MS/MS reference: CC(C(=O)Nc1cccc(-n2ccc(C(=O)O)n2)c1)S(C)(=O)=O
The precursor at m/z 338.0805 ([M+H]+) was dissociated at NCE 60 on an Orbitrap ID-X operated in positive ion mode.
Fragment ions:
+++, over 30%: 164.0705, 171.0552, 173.0709, 184.0867, 198.0660, 212.0817
++, 5 to 30%: 123.0552, 145.0759, 146.0599, 170.0712, 171.0916, 204.0766
